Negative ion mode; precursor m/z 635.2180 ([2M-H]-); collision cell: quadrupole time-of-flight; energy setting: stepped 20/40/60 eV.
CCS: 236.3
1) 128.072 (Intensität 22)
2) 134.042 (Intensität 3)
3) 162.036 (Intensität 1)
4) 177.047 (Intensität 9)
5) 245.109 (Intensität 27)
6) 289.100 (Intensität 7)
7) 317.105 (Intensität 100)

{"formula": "C15H15FN4O3", "rdbe": "10", "smiles": "CC1(C(=O)O)CCN(C(=O)c2cn(-c3ccc(F)cc3)nn2)C1", "name": "1-[1-(4-fluorophenyl)-1H-1,2,3-triazole-4-carbonyl]-3-methylpyrrolidine-3-carboxylic acid"}
